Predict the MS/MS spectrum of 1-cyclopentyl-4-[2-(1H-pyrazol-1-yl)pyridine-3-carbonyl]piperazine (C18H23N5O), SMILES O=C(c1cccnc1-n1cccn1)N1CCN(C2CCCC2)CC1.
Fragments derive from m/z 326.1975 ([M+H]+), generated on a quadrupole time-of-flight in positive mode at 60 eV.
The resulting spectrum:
(78.035 48)  (89.040 66)  (90.035 137)  (103.030 40)  (116.050 79)  (117.046 556)  (144.056 173)  (145.042 151)  (154.041 22)  (172.051 999)
Ion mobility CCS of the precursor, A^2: 172.5
